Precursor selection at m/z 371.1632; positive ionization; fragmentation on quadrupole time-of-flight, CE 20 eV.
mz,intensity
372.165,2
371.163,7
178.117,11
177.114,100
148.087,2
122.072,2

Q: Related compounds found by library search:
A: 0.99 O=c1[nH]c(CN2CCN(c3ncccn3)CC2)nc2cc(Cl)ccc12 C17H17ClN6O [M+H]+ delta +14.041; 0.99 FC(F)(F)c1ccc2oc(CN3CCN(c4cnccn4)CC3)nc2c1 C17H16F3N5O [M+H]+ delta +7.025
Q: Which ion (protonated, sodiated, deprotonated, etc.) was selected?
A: [M+H]+
Q: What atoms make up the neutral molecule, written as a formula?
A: C18H19FN6O2
Q: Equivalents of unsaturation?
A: 12
Q: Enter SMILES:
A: Fc1ccc(OCc2noc(CN3CCN(c4ncccn4)CC3)n2)cc1
